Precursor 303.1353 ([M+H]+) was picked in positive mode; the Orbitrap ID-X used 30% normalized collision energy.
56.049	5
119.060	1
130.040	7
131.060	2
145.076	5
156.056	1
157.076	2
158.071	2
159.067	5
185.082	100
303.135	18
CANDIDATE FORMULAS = C17H14N6 (+0.1 ppm), C13H25ClF2OS (-0.8 ppm), C11H21F3N2O2S (+1.5 ppm), C16H24ClFS (+3.0 ppm); 21 CHNOPSFCl formulas within 5 ppm
FORMULA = C17H14N6
RDBE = 14
SMILES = c1ccc2c(c1)ncn2C1CN(c2ncnc3cnccc23)C1
